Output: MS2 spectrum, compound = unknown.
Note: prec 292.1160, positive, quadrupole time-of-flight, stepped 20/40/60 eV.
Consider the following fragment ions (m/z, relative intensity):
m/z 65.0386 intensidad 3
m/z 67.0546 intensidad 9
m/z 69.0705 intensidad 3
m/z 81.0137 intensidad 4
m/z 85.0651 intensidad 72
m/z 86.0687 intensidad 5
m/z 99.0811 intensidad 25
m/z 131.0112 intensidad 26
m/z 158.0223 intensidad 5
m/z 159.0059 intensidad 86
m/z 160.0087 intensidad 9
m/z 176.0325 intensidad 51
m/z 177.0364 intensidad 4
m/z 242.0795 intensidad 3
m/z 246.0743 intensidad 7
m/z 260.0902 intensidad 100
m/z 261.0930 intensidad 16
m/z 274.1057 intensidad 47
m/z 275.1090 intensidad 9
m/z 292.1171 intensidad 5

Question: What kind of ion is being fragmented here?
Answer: [M+H]+
Question: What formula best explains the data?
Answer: C13H16F3NO3
Question: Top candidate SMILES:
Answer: COCC(C)(CCO)NC(=O)c1cc(F)c(F)cc1F
Question: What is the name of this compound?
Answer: 2,4,5-trifluoro-N-(4-hydroxy-1-methoxy-2-methylbutan-2-yl)benzamide
